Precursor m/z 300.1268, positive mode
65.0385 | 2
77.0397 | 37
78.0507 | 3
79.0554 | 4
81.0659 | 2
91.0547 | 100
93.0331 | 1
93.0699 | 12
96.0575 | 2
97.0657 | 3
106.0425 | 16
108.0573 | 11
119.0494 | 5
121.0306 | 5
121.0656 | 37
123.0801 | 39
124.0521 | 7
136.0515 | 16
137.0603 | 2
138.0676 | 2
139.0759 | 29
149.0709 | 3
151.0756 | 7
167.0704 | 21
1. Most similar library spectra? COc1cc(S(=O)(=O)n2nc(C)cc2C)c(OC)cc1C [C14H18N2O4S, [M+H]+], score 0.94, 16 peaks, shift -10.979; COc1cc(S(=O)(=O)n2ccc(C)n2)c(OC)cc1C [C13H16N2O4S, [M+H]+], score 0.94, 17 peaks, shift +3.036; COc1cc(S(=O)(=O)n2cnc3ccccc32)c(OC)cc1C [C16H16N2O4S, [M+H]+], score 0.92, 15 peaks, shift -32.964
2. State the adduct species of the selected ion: [M+H]+
3. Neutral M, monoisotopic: 299.1191
4. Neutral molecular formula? C14H21NO4S
5. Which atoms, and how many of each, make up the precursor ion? C14H22NO4S+
6. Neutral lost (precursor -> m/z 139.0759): C6H11NO2S
7. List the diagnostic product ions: 77.0397 = phenyl
8. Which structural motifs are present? methoxy; sulfonamide; benzene ring
9. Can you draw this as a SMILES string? O(C)c1cc(C)c(OC)cc1S(=O)(=O)NC1CCCC1
10. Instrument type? Bruker timsTOF Pro 2
11. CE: 40 eV
12. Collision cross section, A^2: 237.5
